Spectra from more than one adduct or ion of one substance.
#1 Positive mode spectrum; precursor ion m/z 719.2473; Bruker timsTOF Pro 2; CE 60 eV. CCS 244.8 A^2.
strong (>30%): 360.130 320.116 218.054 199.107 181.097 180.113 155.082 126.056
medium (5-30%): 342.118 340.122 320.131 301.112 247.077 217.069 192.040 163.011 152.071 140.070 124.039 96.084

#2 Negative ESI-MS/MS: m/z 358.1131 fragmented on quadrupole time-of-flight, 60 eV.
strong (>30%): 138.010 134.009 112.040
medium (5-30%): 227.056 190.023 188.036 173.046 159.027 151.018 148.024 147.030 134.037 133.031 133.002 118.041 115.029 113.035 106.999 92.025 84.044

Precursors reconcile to 359.1200 from 719.2473 as [2M+H]+; 359.1204 from 358.1131 as [M-H]-.
Question: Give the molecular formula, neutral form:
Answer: C14H16F3N5O3
Question: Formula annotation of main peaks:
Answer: from the [2M+H]+ precursor, 340.122 C14H16F2N5O3+; 181.097 C9H13N2O2+; 180.113 C9H14N3O+; 163.011 C5H2F3N2O+; 140.070 C7H10NO2+
Question: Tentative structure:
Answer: CNC(=O)C1CC(=O)N(C2CN(C(=O)c3nc[nH]c3C(F)(F)F)C2)C1
